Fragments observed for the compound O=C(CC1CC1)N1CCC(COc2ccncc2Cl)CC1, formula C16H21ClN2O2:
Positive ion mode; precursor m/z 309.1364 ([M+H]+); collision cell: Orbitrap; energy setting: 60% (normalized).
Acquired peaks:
44.049|39 = C2H6N+
55.054|69 = C4H7+
79.054|27 = C6H7+
81.070|38 = C6H9+
82.065|22 = C5H8N+
98.096|999 = C6H12N+
130.005|89 = C5H5ClNO+
